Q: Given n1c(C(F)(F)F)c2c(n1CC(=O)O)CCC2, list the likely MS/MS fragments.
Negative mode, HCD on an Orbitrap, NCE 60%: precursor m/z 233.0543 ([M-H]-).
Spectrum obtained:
m/e,I(rel),Annotation
68.995,100,CF3-
90.034,10,C6H4N-
119.061,3,C7H7N2-
120.045,3,
128.037,4,C8H4N2-
129.045,4,C8H5N2-
149.051,5,C8H6FN2-
161.032,8,C6H4F3N2-
